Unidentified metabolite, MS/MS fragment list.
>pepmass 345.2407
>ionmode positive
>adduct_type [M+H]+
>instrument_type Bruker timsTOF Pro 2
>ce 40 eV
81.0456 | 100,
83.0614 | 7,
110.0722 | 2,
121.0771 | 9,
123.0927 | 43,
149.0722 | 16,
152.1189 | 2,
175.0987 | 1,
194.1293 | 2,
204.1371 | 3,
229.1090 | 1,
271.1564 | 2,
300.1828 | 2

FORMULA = C18H28N6O
GROUPS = lactam; secondary amine; imidazole; pyrazole
SMILES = n1(C)ccnc1C1C(CNCc2ccnn2C(C)C)CC(=O)N1CC
